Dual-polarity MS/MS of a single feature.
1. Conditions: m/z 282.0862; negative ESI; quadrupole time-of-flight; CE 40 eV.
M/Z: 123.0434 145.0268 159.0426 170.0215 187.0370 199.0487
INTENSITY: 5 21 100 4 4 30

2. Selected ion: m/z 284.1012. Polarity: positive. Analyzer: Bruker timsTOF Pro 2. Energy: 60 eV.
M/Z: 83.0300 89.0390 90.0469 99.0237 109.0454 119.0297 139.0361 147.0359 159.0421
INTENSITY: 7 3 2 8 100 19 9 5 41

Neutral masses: 283.0935 from 282.0862 as [M-H]-; 283.0939 from 284.1012 as [M+H]+.
Question: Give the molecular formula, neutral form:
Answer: C13H12F3N3O
Question: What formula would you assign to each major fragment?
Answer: from the [M-H]- precursor, 159.0426 C8H6F3-, 145.0268 C7H4F3-
Question: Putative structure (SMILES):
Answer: FC(F)(F)c1cccc(CNc2nc(C3CC3)no2)c1
Question: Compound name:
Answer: 3-cyclopropyl-N-{[3-(trifluoromethyl)phenyl]methyl}-1,2,4-oxadiazol-5-amine
